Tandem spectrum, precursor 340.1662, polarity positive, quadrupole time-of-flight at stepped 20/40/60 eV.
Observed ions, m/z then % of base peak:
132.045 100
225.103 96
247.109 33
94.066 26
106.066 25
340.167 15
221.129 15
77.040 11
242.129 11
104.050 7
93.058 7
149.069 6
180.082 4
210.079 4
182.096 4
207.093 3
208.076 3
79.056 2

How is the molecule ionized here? [M+H]+
Neutral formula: C19H21N3O3
Elucidated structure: O=C(Nc1ccccc1)Nc1cccc(CNC(=O)C2CCOC2)c1
